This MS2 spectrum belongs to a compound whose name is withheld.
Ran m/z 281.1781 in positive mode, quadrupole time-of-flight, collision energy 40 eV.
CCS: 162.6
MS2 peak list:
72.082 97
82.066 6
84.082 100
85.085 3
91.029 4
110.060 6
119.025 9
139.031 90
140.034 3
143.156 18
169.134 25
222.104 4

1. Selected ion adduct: [M+H]+
2. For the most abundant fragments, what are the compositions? 169.134 C9H17N2O+; 143.156 C8H19N2+; 139.031 C6H4FN2O+; 119.025 C6H3N2O+; 110.060 C6H8NO+; 84.082 C5H10N+; 82.066 C5H8N+; 72.082 C4H10N+
3. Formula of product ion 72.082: C4H10N+
4. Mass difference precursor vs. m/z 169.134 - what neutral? C5H5FN2
5. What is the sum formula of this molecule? C14H21FN4O
6. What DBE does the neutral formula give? 6
7. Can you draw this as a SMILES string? CCN(C)CC1CCN(C(=O)Nc2ccncc2F)C1
